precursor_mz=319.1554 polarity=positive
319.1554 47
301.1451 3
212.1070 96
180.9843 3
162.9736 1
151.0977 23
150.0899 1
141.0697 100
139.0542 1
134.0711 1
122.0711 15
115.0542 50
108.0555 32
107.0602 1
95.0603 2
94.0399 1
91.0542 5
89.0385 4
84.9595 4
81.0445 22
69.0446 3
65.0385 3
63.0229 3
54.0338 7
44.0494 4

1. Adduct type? [M+H]+
2. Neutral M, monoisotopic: 318.1481
3. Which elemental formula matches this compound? C19H18N4O
4. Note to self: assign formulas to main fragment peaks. 212.1070 C14H14NO+; 151.0977 C7H11N4+; 141.0697 C11H9+; 122.0711 C6H8N3+; 108.0555 C5H6N3+
5. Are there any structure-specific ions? 91.0542 = benzyl/tropylium
6. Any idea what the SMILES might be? O=C(Cc1cccc2ccccc12)NCCn1ccn2nccc12
7. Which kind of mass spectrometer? Orbitrap ID-X, MSn scans merged into one pseudo-MS2
8. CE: NCE 20/30/40/60 merged
